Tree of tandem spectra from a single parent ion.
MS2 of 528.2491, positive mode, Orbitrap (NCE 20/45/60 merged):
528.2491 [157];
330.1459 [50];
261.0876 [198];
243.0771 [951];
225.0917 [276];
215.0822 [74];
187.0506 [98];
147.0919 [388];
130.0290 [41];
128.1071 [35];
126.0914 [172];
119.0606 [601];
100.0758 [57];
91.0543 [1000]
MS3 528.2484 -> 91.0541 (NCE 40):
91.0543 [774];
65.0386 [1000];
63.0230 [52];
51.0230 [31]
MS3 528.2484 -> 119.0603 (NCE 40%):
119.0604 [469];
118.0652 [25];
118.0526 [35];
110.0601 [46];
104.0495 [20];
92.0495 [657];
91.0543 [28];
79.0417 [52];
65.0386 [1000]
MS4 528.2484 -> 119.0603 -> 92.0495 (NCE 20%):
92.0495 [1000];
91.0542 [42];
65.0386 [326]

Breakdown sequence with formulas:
C31H34N3O5+ -(C24H27N3O5)-> C7H7+
C31H34N3O5+ -(C24H27NO5)-> C7H7N2+ -(CHN)-> C6H6N+
- Adduct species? [M+H]+
- What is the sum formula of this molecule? C31H33N3O5
- Give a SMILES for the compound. c1ccccc1COc1ccc(C(O)=C2C(=O)C(=O)N(CCCN3CCOCC3)C2c2ccncc2)cc1C
